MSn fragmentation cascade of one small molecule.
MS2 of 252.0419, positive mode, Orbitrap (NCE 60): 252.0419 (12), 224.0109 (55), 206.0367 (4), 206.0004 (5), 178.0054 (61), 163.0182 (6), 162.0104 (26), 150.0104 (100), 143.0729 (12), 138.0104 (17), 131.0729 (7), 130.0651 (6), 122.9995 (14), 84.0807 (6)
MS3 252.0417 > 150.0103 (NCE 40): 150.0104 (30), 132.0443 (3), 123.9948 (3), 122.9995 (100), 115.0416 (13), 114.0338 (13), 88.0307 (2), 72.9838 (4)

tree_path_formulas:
C12H11ClNO3+ -(C4H6O3)-> C8H5ClN+
adduct: [M+H]+
formula: C12H10ClNO3
smiles: CCn1cc(C(=O)O)c(=O)c2cc(Cl)ccc21
